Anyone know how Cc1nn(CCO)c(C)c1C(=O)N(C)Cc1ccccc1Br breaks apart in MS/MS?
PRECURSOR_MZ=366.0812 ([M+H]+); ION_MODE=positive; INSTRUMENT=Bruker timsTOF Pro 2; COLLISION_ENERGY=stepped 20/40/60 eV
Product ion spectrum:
              Mass relative abundance         annotation
           89.0388                  3              C7H5+
           90.0466                  7              C7H6+
          123.0558                 13           C6H7N2O+
          167.0823                 15         C8H11N2O2+
          168.9649                 87            C7H6Br+
          309.0601                  2
          366.0816                100      C16H21BrN3O2+
CCS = 172.0
